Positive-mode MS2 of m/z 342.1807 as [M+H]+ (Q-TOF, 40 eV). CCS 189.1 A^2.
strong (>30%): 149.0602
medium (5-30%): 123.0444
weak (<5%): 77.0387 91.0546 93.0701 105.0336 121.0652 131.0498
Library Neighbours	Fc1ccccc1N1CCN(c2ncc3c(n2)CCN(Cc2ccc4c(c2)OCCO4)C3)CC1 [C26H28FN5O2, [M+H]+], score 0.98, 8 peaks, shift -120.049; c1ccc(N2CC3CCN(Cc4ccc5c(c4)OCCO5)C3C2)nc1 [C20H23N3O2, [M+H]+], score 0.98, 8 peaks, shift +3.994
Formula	C19H23N3O3
Groups	lactam; benzene ring; pyrazole
Smiles	Cc1nn(Cc2ccc3c(c2)OCCO3)c(C)c1C1CCCC(=O)N1
